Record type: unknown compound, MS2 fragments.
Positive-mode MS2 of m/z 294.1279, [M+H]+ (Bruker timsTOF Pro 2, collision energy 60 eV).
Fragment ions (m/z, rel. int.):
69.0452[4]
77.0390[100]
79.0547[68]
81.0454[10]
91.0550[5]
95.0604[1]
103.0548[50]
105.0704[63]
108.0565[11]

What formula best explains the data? C14H19N3O2S. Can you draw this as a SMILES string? Cc1ccc(C)c(S(=O)(=O)NC(C)Cn2cccn2)c1. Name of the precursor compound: 2,5-dimethyl-N-[1-(1H-pyrazol-1-yl)propan-2-yl]benzene-1-sulfonamide.
